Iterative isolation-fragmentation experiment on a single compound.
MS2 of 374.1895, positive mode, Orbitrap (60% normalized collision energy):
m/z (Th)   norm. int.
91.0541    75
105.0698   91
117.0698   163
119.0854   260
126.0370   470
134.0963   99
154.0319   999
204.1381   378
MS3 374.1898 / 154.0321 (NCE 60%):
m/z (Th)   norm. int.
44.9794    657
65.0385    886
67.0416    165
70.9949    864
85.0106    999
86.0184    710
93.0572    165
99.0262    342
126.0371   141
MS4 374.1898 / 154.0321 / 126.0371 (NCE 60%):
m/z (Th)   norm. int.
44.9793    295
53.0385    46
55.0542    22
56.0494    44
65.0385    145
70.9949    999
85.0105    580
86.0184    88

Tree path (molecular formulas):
C20H28N3O2S+, minus C13H20N2O gives C7H8NOS+, minus CO gives C6H8NS+
ADDUCT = [M+H]+
FORMULA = C20H27N3O2S
SMILES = CCc1csc(CC(=O)NC(CN2CCOCC2)c2ccc(C)cc2)n1
